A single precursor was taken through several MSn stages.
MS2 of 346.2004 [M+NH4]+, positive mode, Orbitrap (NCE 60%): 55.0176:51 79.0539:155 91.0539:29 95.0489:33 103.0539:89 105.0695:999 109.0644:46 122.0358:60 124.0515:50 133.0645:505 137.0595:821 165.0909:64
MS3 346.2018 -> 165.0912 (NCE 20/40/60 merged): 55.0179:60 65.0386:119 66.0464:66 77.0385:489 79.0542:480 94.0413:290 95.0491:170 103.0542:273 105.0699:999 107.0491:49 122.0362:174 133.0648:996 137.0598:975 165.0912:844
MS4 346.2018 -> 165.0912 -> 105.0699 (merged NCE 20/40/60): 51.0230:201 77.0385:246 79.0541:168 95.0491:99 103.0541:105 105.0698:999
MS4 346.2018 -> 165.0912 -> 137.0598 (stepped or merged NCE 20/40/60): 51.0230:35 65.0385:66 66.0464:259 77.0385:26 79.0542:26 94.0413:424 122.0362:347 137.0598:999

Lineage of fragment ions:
C20H28NO4+ -(C10H15NO2)-> C10H13O2+ -(C2H4O2)-> C8H9+
C20H28NO4+ -(C10H15NO2)-> C10H13O2+ -(C2H4)-> C8H9O2+
Question: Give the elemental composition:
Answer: C20H24O4
Question: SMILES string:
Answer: C=CCc1ccc(OC(C)Cc2ccc(O)c(OC)c2)c(OC)c1
